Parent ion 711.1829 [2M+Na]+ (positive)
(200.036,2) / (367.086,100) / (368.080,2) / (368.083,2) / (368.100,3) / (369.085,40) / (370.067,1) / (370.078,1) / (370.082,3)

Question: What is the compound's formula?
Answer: C15H21ClN2O3S
Question: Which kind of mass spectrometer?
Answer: Bruker timsTOF Pro 2
Question: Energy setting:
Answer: 40 eV
Question: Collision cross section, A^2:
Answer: 254.5
